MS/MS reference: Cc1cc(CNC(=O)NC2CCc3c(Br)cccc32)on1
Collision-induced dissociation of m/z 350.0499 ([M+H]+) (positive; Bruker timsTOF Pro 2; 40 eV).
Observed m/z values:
{72.0450, 8} [C3H6NO+], {96.0450, 14} [C5H6NO+], {111.0556, 2} [C5H7N2O+], {113.0714, 3} [C5H9N2O+], {115.0547, 7} [C9H7+], {116.0626, 100} [C9H8+], {194.9812, 32} [C9H8Br+]
Ion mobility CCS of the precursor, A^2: 173.2
